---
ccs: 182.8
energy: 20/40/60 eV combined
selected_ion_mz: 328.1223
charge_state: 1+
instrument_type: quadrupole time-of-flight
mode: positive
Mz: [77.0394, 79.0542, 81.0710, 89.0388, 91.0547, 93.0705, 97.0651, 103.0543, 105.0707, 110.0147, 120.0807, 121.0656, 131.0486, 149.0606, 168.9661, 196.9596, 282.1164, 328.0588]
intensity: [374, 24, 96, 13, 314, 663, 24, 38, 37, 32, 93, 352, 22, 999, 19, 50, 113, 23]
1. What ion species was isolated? [M+H]+
2. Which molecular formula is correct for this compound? C15H21NO5S
3. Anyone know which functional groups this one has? carboxylic acid, sulfonamide, benzene ring
4. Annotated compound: 2-(3-methylphenyl)-2-[(oxan-2-yl)methanesulfonamido]acetic acid
5. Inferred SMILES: Cc1cccc(C(NS(=O)(=O)CC2CCCCO2)C(=O)O)c1
